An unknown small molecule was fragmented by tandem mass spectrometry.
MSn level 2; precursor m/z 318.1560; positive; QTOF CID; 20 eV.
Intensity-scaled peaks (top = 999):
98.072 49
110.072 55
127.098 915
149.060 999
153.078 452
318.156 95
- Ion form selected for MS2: [M+H]+
- Neutral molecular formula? C15H19N5O3
- Resolved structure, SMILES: CCn1cnnc1CNC(=O)NCc1ccc2c(c1)OCCO2
